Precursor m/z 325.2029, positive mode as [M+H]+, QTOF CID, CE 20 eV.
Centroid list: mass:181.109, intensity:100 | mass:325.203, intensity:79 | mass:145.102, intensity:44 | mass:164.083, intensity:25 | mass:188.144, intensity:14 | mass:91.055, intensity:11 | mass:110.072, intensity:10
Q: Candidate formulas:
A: C19H24N4O (+1.9 ppm), C9H22F2N10O (+3.1 ppm), C14H30FN2O3P (-6.7 ppm); 24 CHNOPSFCl formulas within 10 ppm
Q: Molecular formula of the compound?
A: C19H24N4O
Q: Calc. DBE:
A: 10
Q: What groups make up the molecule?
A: lactam; secondary amine; benzene ring; pyrazole
Q: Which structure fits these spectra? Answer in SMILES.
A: Cn1cc(N2CCC(NC3CCCC3c3ccccc3)C2=O)cn1
